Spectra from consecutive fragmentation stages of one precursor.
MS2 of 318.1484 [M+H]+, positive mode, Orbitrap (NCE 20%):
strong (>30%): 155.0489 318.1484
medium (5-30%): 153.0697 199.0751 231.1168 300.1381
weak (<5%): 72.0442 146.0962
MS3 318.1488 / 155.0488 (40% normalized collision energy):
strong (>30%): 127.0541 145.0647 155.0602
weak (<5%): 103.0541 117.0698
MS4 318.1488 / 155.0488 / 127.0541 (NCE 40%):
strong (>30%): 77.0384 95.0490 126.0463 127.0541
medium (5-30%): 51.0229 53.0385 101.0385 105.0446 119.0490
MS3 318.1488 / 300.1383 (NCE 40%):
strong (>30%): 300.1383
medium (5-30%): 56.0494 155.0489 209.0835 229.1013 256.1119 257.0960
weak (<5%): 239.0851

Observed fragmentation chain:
C21H20NO2+, minus C10H13NO gives C11H7O+, minus CO gives C10H7+
C21H20NO2+, minus H2O gives C21H18NO+
Elemental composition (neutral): C21H19NO2. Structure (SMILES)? O=C(c1ccc2ccccc2c1)N1CCOC(c2ccccc2)C1.
